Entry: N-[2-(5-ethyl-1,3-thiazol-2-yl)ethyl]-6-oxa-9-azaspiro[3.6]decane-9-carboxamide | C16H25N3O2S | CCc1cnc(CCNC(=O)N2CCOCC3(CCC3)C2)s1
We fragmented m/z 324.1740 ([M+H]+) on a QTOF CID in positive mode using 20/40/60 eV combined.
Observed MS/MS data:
data = [
    (183.0596,100),
    (140.0539,36),
    (142.1236,27),
    (324.1751,14),
    (125.0302,5),
    (127.0461,4),
    (81.0710,4),
    (112.0224,2)
]
Collision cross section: 178.5
